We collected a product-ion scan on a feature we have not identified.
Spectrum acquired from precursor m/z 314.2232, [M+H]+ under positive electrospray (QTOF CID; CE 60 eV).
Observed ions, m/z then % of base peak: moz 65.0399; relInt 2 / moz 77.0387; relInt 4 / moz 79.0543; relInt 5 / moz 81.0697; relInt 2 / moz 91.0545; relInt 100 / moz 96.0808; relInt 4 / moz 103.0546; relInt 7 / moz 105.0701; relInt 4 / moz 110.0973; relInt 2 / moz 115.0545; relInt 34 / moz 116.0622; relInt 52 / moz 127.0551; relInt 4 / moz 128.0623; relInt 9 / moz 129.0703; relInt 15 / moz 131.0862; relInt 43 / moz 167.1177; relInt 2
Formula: C19H27N3O
Smiles: CN1CCC2(CCN(C(=O)NCc3ccc(C4CC4)cc3)C2)C1
